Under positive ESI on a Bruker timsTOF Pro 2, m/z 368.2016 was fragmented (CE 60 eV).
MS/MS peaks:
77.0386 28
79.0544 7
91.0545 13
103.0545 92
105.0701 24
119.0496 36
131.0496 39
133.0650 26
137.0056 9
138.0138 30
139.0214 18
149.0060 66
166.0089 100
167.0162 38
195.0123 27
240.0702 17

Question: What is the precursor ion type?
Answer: [M+H]+
Question: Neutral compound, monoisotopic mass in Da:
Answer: 367.1930
Question: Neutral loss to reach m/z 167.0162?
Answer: C10H23N3O
Question: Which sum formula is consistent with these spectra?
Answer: C18H29N3O3S
Question: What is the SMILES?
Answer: CCCN(C(=O)c1cc(C)c(C)c(S(=O)(=O)N(C)C)c1)C1CCNC1
